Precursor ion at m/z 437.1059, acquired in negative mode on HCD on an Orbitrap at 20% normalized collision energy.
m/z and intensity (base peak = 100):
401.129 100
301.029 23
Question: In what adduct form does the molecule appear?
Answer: [M+Cl]-
Question: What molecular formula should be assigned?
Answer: C19H22N4O4S
Question: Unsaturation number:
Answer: 11
Question: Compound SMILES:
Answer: CCN(c1ccccc1)S(=O)(=O)c1cc(-c2[nH]ncc2C(=O)N(C)C)oc1C
Question: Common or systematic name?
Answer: 5-{4-[ETHYL(PHENYL)SULFAMOYL]-5-METHYLFURAN-2-YL}-N,N-DIMETHYL-1H-PYRAZOLE-4-CARBOXAMIDE
